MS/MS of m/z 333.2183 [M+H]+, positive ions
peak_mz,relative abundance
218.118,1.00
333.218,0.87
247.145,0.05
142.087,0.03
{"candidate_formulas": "C17H33O4P (-1.9 ppm), C18H33ClO3 (-2.4 ppm), C19H28N2O3 (+3.1 ppm), C19H31ClF2 (+8.4 ppm); 19 CHNOPSFCl formulas within 10 ppm", "formula": "C19H28N2O3", "fragments": "247.145 C14H19N2O2+, 218.118 C13H16NO2+", "smiles": "N1(C(=O)c2ccc(NCCC3CCCO3)cc2)CC(C)OC(C)C1", "instrument": "Bruker timsTOF Pro 2", "collision_energy": "20 eV", "ccs": "190.8"}
